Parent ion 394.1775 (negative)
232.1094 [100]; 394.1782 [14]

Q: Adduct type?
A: [M-H]-
Q: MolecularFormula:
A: C22H25N3O4
Q: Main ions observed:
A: 232.1094 C12H14N3O2-
Q: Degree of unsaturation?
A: 12
Q: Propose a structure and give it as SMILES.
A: COCCN(Cc1nc2ccccc2c(=O)[nH]1)C(=O)Cc1cc(C)ccc1OC
Q: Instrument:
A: Bruker timsTOF Pro 2
Q: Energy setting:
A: 20 eV
Q: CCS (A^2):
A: 192.9
